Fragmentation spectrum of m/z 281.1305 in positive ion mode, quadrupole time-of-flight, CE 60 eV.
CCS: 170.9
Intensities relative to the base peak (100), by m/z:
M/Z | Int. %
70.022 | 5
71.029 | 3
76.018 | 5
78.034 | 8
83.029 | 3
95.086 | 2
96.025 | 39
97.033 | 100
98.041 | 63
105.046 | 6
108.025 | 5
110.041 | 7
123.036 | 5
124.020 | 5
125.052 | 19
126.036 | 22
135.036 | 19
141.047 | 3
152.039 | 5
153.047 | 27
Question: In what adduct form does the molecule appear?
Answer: [M+H]+
Question: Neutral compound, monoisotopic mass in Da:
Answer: 280.1223
Question: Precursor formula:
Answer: C14H18FN2O3+
Question: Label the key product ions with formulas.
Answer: 153.047 C7H6FN2O+, 126.036 C6H5FNO+, 98.041 C5H5FN+, 97.033 C5H4FN+, 96.025 C5H3FN+
Question: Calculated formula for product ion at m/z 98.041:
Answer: C5H5FN+
Question: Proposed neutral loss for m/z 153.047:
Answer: C7H12O2
Question: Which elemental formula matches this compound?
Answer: C14H17FN2O3
Question: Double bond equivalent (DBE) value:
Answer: 7
Question: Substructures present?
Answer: carboxylic acid, amide, pyridine, aryl fluoride
Question: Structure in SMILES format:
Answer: O=C(NCC1(C(=O)O)CCCCC1)c1cncc(F)c1
Question: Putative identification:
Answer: 1-{[(5-fluoropyridin-3-yl)formamido]methyl}cyclohexane-1-carboxylic acid
